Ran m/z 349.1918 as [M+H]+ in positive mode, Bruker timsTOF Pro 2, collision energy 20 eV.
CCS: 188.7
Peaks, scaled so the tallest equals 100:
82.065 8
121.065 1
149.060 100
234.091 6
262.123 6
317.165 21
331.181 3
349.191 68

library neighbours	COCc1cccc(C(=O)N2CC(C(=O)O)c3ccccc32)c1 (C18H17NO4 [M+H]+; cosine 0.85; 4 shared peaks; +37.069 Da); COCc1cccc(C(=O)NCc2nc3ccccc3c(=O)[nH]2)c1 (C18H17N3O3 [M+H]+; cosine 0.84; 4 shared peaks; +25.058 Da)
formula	C22H24N2O2
smiles	COCc1cccc(C(=O)N2CCC(c3cc4ccccc4[nH]3)CC2)c1
